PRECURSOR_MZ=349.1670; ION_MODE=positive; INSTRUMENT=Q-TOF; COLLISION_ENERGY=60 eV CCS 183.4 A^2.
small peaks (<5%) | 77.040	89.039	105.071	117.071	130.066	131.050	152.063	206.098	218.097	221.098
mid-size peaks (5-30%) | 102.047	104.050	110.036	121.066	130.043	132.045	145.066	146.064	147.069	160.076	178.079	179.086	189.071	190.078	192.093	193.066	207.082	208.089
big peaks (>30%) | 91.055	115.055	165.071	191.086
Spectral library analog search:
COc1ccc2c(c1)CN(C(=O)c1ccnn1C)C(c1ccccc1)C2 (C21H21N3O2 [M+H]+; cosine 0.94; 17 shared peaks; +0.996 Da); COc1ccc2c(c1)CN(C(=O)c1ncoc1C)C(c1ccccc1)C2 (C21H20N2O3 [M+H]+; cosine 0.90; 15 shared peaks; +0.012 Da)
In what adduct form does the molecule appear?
[M+H]+
Proposed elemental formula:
C20H20N4O2
Label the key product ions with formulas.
207.082 C15H11O+, 192.093 C15H12+, 191.086 C15H11+, 179.086 C14H11+, 165.071 C13H9+, 145.066 C10H9O+, 115.055 C9H7+, 91.055 C7H7+
Which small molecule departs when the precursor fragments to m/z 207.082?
C5H10N4O
Any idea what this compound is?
7-methoxy-2-(5-methyl-2H-1,2,3-triazole-4-carbonyl)-3-phenyl-1,2,3,4-tetrahydroisoquinoline
SMILES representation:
c12ccc(OC)cc1CN(C(=O)c1n[nH]nc1C)C(c1ccccc1)C2
